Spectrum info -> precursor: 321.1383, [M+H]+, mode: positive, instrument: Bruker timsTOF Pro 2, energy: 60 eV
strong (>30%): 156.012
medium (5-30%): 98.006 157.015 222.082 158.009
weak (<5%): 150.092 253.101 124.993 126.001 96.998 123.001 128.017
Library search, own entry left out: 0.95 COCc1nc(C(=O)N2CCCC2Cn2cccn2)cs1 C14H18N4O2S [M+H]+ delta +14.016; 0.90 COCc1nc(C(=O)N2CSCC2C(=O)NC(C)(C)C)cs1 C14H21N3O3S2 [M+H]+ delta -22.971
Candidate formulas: C15H20N4O2S (+1.0 ppm), C10H23F3N4S2 (-1.9 ppm), C14H25ClN2O2S (-4.7 ppm), C17H18F2N2O2 (-8.2 ppm); 48 CHNOPSFCl formulas within 10 ppm
Empirical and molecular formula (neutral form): C15H20N4O2S
What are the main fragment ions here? 222.082 C11H14N2OS+; 156.012 C6H6NO2S+; 98.006 C4H4NS+
Connectivity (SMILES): COCc1nc(C(=O)N2CCCCC2Cn2cccn2)cs1
